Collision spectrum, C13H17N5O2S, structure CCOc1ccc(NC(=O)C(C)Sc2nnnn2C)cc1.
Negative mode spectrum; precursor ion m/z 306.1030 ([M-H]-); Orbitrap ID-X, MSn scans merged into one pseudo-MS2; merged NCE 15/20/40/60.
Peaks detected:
42.010	100
115.008	94	C2H3N4S-
57.976	17
306.103	12	C13H16N5O2S-
218.105	12
189.066	5
71.979	4
